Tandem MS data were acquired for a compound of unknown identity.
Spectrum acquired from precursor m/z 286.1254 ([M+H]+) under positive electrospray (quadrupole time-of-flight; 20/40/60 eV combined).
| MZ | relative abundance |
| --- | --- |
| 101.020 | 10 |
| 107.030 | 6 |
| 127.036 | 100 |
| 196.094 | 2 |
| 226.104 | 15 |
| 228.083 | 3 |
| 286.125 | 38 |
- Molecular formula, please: C14H17F2NO3
- Resolved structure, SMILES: COC(=O)C1CN(Cc2cccc(F)c2F)CC(C)O1
